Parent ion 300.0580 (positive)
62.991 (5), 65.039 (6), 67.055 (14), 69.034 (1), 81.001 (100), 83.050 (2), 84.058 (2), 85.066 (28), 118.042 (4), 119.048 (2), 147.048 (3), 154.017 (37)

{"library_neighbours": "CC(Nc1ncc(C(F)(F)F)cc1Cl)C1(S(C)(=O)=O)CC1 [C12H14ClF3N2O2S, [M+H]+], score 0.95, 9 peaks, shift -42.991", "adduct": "[M+H]+", "candidate_formulas": "C16H11FNO2P (-1.4 ppm), C10H19ClNO3PS (-1.5 ppm), C7H11F2N5O4S (+2.5 ppm), C12H14ClN3O2S (+4.0 ppm), C10H7F6N3O (+4.7 ppm); 57 CHNOPSFCl formulas within 10 ppm", "formula": "C12H14ClN3O2S", "fragments": "154.017 C6H5ClN3+; 81.001 CH5O2S+; 67.055 C5H7+; 65.039 C5H5+; 62.991 CH3OS+", "rdbe": "7", "smiles": "CC(Nc1ncc(C#N)cc1Cl)C1(S(C)(=O)=O)CC1", "instrument": "Bruker timsTOF Pro 2", "collision_energy": "40 eV"}
